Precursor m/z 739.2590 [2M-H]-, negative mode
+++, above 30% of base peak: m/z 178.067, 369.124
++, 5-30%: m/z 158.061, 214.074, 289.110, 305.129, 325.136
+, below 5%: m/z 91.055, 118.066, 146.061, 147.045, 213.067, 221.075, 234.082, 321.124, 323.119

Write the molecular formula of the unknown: C20H19FN2O4
Anyone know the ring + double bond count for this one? 12
Identify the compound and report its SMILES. c1cc(F)c(C(=O)NC(Cc2ccccc2)C(=O)O)cc1N1CCCC1=O
So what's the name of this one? 2-{[2-fluoro-5-(2-oxopyrrolidin-1-yl)phenyl]formamido}-3-phenylpropanoic acid
MS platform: Bruker timsTOF Pro 2
Energy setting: 60 eV
Collision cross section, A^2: 254.1
